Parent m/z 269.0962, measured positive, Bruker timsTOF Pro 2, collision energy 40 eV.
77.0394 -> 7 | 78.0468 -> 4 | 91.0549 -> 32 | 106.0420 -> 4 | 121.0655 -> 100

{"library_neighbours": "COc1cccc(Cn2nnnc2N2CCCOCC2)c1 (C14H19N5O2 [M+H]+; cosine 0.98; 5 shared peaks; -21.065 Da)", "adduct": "[M+H]+", "candidate_formulas": "C12H16N2O3S (+2.8 ppm), C10H21O4PS (-3.3 ppm), C11H18ClFO4 (+4.3 ppm), C8H16N2O8 (-6.5 ppm); 29 CHNOPSFCl formulas within 10 ppm", "formula": "C12H16N2O3S", "fragments": "121.0655 C8H9O+; 106.0420 C7H6O+; 91.0549 C7H7+; 78.0468 C6H6+; 77.0394 C6H5+", "groups": "amide; imide; methoxy; urea; thioether; benzene ring", "smiles": "CNC(=O)NC(=O)CSCc1cccc(OC)c1"}
